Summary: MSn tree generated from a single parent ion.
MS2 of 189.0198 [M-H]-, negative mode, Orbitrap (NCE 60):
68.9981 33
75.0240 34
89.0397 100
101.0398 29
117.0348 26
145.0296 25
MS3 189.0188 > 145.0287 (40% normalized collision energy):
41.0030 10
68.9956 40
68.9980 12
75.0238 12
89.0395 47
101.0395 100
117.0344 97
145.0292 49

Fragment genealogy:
C10H5O4- -(CO2)-> C9H5O2-
formula: C10H6O4
smiles: c12cc(C(=O)O)ccc1c(=O)cco2
